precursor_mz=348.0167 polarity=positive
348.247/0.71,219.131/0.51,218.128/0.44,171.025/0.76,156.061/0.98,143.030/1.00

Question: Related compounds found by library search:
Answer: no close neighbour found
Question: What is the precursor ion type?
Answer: [M+H]+
Question: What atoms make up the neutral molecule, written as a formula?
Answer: C13H11F2NO4S2
Question: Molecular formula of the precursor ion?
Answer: C13H12F2NO4S2+
Question: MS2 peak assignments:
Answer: 156.061 C8H8F2N+
Question: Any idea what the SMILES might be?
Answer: c1ccc(F)c(C(C(=O)O)N(C)S(=O)(=O)c2ccsc2)c1F
Question: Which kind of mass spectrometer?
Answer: Orbitrap ID-X
Question: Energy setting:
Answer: NCE 20/60 merged
